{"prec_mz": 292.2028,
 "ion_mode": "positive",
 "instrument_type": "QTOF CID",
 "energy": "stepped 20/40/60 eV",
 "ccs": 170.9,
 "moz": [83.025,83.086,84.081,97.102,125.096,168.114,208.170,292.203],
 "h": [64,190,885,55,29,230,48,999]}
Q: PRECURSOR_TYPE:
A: [M+H]+
Q: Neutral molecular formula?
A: C16H25N3O2
Q: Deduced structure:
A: Cc1noc(C2CCCCN2C(=O)CC(C)(C)C2CC2)n1
Q: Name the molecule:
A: 3-cyclopropyl-3-methyl-1-[2-(3-methyl-1,2,4-oxadiazol-5-yl)piperidin-1-yl]butan-1-one
